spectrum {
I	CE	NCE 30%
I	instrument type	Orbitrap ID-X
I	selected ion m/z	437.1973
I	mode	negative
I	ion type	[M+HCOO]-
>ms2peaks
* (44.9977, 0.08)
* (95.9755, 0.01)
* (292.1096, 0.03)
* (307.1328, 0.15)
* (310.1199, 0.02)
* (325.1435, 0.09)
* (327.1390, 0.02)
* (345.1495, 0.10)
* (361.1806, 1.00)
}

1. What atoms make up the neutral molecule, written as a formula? C22H29FO5
2. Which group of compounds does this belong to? Lipids and lipid-like molecules > Steroids and steroid derivatives > Hydroxysteroids
3. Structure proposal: CC1CC2C3CCC4=CC(=O)C=CC4(C)C3(F)C(O)CC2(C)C1(O)C(=O)CO
